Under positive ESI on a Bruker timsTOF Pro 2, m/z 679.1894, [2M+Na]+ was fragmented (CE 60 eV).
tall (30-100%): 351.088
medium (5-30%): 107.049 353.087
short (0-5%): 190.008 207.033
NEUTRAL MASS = 328.0994
FORMULA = C16H16N4O2S
GROUPS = amide, furan, thiazole, pyrimidine
SMILES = CC(CCc1ccco1)NC(=O)c1csc(-c2ncccn2)n1
NAME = N-[4-(furan-2-yl)butan-2-yl]-2-(pyrimidin-2-yl)-1,3-thiazole-4-carboxamide
